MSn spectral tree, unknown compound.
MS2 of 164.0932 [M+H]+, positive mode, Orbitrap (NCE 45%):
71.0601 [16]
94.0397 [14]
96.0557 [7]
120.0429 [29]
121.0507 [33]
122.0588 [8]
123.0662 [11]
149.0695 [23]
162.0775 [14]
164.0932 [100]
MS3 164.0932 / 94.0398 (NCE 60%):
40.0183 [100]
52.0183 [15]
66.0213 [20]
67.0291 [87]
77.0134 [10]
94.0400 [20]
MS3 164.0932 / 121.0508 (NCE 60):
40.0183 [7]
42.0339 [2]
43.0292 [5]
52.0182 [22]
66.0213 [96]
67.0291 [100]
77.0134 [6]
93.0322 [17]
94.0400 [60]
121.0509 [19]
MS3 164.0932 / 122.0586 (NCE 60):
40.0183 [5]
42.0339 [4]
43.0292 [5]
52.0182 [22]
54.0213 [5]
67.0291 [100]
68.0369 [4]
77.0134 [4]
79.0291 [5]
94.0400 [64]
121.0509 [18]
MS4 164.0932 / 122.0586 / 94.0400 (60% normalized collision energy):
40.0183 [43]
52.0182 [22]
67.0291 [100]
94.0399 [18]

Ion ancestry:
C7H10N5+, minus C2H5N gives C5H5N4+
C7H10N5+, minus C2H4N gives C5H6N4+, minus CH2N gives C4H4N3+
Formula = C7H9N5
Class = Purines and purine derivatives
Smiles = CN(C)c1ncnc2nc[nH]c12
Name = 6-dimethylaminopurine
